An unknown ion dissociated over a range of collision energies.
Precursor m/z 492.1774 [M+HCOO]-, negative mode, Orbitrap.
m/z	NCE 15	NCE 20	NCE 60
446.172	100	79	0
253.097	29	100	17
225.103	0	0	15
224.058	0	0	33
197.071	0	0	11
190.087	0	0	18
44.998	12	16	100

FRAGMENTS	446.172 C25H24N3O5-, 253.097 C15H13N2O2-, 225.103 C14H13N2O-
FORMULA	C25H25N3O5
SMILES	CCN1C(=O)c2cc(NC(=O)NCc3ccc(OC)c(OC)c3)ccc2Oc2ccccc21
